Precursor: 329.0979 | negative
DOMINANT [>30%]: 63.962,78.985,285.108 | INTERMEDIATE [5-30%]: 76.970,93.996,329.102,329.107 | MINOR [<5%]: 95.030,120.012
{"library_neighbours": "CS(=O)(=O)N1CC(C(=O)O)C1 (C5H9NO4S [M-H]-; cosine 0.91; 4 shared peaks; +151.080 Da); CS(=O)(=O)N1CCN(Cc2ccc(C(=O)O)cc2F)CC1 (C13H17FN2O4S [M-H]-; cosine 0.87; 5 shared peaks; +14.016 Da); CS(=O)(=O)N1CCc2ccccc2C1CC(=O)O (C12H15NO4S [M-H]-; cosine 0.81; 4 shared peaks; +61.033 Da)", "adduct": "[M-H]-", "formula": "C14H19FN2O4S", "smiles": "CS(=O)(=O)N1CCCN(C(C(=O)O)c2ccc(F)cc2)CC1", "instrument": "Orbitrap ID-X", "collision_energy": "NCE 15/20/60 merged"}
